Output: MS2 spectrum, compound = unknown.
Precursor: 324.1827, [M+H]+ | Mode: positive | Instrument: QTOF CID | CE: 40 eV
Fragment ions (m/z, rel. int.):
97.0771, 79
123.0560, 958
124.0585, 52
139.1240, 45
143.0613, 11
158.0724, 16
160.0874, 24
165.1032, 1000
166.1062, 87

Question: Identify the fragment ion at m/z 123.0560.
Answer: C6H7N2O+
Question: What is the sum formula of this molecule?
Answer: C18H21N5O
Question: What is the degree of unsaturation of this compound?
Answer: 11
Question: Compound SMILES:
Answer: O=C(Nc1cccc(-c2ccn[nH]2)c1)c1c(C)nn(CCC)c1C
Question: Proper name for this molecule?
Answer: 3,5-dimethyl-1-propyl-N-[3-(1H-pyrazol-5-yl)phenyl]-1H-pyrazole-4-carboxamide
